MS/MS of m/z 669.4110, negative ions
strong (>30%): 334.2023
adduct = [2M-H]-
formula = C19H29NO4
fragments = 334.2023 C19H28NO4-
instrument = Bruker timsTOF Pro 2
collision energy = 40 eV
ccs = 262.2
